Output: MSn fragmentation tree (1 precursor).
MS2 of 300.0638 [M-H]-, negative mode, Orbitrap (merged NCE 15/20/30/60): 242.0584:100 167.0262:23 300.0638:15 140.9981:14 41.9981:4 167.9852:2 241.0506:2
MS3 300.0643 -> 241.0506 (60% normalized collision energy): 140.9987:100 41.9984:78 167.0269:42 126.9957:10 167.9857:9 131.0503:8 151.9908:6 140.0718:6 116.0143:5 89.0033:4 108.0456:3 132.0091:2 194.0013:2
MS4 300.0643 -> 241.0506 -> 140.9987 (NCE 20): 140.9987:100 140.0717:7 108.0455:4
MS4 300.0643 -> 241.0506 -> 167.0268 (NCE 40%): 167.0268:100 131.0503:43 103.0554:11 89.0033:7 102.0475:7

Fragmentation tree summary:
C13H15ClNO5- -(C2H3O2)-> C11H12ClNO3-
FORMULA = C13H16ClNO5
SMILES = COC(C)(C)C(=O)Nc1ccc(OCC(=O)O)c(Cl)c1
NAME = 2-[2-chloro-4-(2-methoxy-2-methylpropanamido)phenoxy]acetic acid
